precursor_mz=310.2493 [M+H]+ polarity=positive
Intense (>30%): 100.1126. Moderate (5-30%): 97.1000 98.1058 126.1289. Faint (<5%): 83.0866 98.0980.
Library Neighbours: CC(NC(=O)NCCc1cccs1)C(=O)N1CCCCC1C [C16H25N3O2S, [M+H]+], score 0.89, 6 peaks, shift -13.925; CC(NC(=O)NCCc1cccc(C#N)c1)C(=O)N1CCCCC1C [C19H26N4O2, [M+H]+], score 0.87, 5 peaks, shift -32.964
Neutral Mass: 309.2416
Formula: C17H31N3O2
Fragments: 126.1289 C8H16N+; 100.1126 C6H14N+; 97.1000 C7H13+
Smiles: CC(NC(=O)NC1CCCCCC1)C(=O)N1CCCCC1C
Name: 1-cycloheptyl-3-[1-(2-methylpiperidin-1-yl)-1-oxopropan-2-yl]urea
Instrument: Bruker timsTOF Pro 2
Collision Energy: 60 eV
Ccs: 262.2
